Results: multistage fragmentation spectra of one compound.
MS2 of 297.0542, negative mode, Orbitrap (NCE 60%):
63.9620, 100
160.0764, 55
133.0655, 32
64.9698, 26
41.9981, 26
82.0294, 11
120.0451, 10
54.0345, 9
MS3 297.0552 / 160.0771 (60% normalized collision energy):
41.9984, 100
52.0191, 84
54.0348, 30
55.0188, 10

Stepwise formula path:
C12H13N2O5S-, minus C2H3NO4S gives C10H10NO-
1. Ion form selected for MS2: [M-H]-
2. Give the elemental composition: C12H14N2O5S
3. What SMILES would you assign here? O=C(c1ccccc1)N1CC(S(=O)(=O)NCC(=O)O)C1
